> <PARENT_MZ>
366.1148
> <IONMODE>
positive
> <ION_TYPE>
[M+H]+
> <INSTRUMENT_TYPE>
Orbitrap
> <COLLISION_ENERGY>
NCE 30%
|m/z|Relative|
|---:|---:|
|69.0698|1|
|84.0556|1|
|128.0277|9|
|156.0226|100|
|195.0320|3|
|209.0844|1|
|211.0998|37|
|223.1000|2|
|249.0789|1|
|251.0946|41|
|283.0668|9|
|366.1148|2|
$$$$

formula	C16H20ClN5OS
smiles	Cn1cnnc1NC(=O)CSc1cccc(Cl)c1N1CCCCC1
